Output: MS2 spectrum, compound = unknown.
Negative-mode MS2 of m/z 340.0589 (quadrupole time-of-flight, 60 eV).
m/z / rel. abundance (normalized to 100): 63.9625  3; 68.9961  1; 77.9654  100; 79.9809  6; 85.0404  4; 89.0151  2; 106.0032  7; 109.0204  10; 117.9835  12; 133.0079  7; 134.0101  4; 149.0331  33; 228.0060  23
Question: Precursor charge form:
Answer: [M-H]-
Question: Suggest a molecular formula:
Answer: C11H14F3N3O4S
Question: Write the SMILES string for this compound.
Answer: Cn1cc(S(=O)(=O)NC2CCC(C(=O)O)C2)c(C(F)(F)F)n1
